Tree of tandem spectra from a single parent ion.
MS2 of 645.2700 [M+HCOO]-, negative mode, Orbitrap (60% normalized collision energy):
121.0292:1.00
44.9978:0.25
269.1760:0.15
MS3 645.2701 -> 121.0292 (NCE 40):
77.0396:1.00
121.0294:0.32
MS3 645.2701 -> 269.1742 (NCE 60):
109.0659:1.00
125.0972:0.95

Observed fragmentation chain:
C37H41O10- -(C30H36O8)-> C7H5O2-
Formula: C36H40O8
Class: Lipids and lipid-like molecules > Prenol lipids > Diterpenoids
Smiles: C1(C)=CC2C(OC(=O)c3ccccc3)C(C)CC2(OC(C)=O)C(=O)C(C)C=CC(C)(C)C(=O)CC1OC(=O)c1ccccc1
